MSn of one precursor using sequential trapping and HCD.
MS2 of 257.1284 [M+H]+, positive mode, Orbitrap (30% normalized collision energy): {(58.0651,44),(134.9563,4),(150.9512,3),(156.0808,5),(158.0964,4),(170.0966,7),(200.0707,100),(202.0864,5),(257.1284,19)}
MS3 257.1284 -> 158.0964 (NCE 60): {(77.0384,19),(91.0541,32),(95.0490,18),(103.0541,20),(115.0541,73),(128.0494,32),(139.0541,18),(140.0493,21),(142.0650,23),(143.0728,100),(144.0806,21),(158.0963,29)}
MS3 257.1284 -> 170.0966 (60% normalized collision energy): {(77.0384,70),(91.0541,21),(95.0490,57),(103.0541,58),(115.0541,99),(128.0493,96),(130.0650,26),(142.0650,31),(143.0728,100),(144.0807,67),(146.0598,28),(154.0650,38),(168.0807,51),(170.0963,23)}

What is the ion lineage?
C15H17N2O2+ -(C4H5NO2)-> C11H12N+
C15H17N2O2+ -(C3H5NO2)-> C12H12N+
Formula	C15H16N2O2
Smiles	C(C)N1CCc2nc3ccccc3c(C(=O)O)c2C1
